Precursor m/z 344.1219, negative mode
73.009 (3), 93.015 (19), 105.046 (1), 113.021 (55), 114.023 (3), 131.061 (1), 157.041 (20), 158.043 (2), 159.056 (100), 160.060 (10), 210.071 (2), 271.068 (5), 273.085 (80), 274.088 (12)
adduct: [M-H]-
neutral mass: 345.1289
formula: C18H17F2N3O2
precursor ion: C18H16F2N3O2-
smiles: CCNC(=O)N1CCc2ccc(NC(=O)c3cc(F)cc(F)c3)cc21
instrument: Bruker timsTOF Pro 2
collision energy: 40 eV
ccs: 182.6
